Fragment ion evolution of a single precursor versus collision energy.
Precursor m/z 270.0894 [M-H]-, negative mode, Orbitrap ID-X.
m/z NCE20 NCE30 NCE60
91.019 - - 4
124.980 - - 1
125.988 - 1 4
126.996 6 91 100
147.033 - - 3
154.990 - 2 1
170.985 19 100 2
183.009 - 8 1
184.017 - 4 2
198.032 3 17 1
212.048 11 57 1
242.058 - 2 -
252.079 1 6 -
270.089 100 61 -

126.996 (C6H4ClO-) becomes the base peak at high energy, while 270.089 (C13H17ClNO3-) holds that role at low energy.
Annotate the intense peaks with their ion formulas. 212.048 C10H11ClNO2-; 198.032 C9H9ClNO2-; 126.996 C6H4ClO-. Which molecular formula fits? C13H18ClNO3. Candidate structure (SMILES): Oc1ccc(Cl)cc1C(=O)N(CC)CC(C)(C)O.
